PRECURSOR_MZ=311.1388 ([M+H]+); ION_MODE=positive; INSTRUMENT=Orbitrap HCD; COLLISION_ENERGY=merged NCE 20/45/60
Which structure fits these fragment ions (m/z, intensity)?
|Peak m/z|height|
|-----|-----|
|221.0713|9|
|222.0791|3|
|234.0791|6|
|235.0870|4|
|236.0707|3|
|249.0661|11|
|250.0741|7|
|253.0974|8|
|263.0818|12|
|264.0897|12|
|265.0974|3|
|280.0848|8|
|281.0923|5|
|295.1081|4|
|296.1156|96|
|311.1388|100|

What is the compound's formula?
C18H18N2O3
Functional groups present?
methoxy; aniline nitrogen; benzene ring; pyridine
What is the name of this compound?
4-(3,4-dimethoxyphenyl)-8-methoxy-5-quinolinylamine
Deduced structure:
COc1ccc(-c2ccnc3c(OC)ccc(N)c23)cc1OC
